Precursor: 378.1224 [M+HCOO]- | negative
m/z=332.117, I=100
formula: C17H20ClN3O2
fragments: 332.117 C17H19ClN3O2-
neutral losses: CH2O2 (formic acid from the adduct) to 332.117
groups: amide, benzene ring, indole, aryl chloride
smiles: NC(=O)C1(NC(=O)Cn2ccc3ccc(Cl)cc32)CCCCC1
instrument: Orbitrap ID-X
collision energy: NCE 20%
